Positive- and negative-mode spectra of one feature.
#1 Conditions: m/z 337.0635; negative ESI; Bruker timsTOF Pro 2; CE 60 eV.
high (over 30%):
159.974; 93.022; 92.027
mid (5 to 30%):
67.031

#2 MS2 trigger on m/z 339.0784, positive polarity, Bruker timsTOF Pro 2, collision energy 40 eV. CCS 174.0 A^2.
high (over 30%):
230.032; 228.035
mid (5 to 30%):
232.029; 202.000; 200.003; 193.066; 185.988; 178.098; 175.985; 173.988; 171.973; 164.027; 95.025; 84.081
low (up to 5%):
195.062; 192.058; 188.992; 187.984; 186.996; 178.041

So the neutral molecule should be 338.0708 from 337.0635 as [M-H]-; 338.0711 from 339.0784 as [M+H]+.
Formula: C15H16Cl2N4O
Fragments: from the [M-H]- precursor, 159.974 C6H4Cl2N-, 67.031 C3H3N2-
Smiles: O=C(NC1CCCN(c2ccc(Cl)cc2Cl)C1)c1cc[nH]n1
